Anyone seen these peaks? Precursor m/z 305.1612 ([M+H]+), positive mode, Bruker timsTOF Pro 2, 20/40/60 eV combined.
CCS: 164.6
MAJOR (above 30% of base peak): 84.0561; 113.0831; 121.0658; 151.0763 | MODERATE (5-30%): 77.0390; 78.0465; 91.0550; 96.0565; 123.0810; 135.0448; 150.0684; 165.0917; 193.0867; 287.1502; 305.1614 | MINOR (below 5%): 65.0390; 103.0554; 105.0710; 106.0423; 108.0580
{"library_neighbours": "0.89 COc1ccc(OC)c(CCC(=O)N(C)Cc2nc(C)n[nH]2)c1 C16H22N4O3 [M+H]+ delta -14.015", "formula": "C15H20N4O3", "smiles": "COc1ccc(OC)c(CCC(=O)NCc2ncnn2C)c1"}
